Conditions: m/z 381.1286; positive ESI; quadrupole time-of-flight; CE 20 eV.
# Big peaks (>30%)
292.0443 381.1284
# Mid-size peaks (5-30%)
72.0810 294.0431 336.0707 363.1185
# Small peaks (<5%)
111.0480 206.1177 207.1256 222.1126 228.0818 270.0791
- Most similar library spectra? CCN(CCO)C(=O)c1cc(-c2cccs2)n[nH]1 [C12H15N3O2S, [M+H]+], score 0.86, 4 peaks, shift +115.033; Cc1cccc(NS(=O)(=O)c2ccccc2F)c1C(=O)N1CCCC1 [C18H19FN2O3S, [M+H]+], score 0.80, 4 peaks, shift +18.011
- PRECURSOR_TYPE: [M+H]+
- Molecule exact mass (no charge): 380.1206
- Candidate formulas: C11H18F6N6S (-1.2 ppm), C18H21FN2O4S (+1.9 ppm), C17H24Cl2F2N2O (-5.4 ppm), C21H23ClF2S (+9.5 ppm); 145 CHNOPSFCl formulas within 10 ppm
- Identify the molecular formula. C18H21FN2O4S
- Determine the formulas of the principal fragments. 363.1185 C18H20FN2O3S+; 336.0707 C16H15FNO4S+; 292.0443 C14H11FNO3S+; 72.0810 C4H10N+
- Output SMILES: CCN(CCO)C(=O)c1cc(S(=O)(=O)Nc2ccc(F)cc2)ccc1C
